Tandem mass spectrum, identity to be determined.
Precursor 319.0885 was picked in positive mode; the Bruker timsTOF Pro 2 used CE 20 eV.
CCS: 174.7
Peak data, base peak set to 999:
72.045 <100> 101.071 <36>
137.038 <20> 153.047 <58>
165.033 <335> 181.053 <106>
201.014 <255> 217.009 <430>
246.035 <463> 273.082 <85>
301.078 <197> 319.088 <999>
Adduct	[M+H]+
Neutral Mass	318.0805
Precursor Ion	C13H20ClN2O3S+
Fragments	301.078 C13H18ClN2O2S+; 246.035 C10H13ClNO2S+; 217.009 C9H10ClO2S+; 201.014 C9H10ClOS+; 72.045 C3H6NO+
Neutral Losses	H2O (water) to 301.078
Formula	C13H19ClN2O3S
Rdbe	5
Groups	amide, sulfonamide, benzene ring, aryl chloride
Smiles	CC(C)c1ccc(Cl)c(S(=O)(=O)NCC(=O)N(C)C)c1
